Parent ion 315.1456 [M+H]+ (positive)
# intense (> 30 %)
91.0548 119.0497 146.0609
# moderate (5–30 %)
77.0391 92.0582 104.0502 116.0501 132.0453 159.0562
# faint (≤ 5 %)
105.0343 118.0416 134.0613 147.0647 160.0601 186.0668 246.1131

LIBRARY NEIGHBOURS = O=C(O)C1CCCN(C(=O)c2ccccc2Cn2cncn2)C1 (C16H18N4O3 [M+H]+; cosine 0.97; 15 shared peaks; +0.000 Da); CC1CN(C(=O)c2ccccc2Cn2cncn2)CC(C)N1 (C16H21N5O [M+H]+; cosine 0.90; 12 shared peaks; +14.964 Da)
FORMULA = C16H18N4O3
FRAGMENTS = 146.0609 C9H8NO+; 132.0453 C8H6NO+; 119.0497 C8H7O+; 116.0501 C8H6N+; 105.0343 C7H5O+; 104.0502 C7H6N+; 91.0548 C7H7+; 77.0391 C6H5+
DIAGNOSTIC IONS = 105.0343 = benzoyl; 91.0548 = benzyl/tropylium; 77.0391 = phenyl
SMILES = CC1(C(=O)O)CCN(C(=O)c2ccccc2Cn2cncn2)C1
INSTRUMENT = Bruker timsTOF Pro 2
COLLISION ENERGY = 60 eV
CCS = 170.8
